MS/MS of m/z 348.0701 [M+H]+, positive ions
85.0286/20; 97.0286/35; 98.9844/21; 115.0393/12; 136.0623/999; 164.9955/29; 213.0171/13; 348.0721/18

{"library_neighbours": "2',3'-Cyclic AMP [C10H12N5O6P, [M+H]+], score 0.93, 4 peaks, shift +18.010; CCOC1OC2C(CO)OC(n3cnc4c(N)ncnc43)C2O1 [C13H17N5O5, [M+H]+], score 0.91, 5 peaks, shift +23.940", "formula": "C10H14N5O7P", "diagnostic_ions": "136.0623 = protonated adenine", "np_class": "Carbohydrates > Nucleosides", "smiles": "Nc1ncnc2c1ncn2C1OC(CO)C(OP(=O)(O)O)C1O", "name": "3'-Adenylic acid", "reported_from": "Homo sapiens, Escherichia coli", "instrument": "Orbitrap ID-X", "collision_energy": "30% (normalized)"}
